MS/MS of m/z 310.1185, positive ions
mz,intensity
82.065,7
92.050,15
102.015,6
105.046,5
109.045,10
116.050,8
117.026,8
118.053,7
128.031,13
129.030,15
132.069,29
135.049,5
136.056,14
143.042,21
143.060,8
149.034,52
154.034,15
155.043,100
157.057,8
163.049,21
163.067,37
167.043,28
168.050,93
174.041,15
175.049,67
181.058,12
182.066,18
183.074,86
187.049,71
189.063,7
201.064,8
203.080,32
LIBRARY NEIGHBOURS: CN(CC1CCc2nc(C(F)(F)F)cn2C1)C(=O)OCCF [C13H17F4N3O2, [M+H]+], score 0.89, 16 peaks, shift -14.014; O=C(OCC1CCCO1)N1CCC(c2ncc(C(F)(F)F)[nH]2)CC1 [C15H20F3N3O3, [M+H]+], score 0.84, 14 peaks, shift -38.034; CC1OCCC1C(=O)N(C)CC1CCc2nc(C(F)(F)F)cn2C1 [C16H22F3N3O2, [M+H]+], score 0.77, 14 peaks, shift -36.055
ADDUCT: [M+H]+
FORMULA: C12H15F4N3O2
RDBE: 5
GROUPS: carbamate; piperidine; imidazole; trifluoromethyl
SMILES: O=C(OCCF)N1CCC(c2ncc(C(F)(F)F)[nH]2)CC1
NAME: 2-fluoroethyl 4-[5-(trifluoromethyl)-1H-imidazol-2-yl]piperidine-1-carboxylate
INSTRUMENT: Bruker timsTOF Pro 2
COLLISION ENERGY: 60 eV
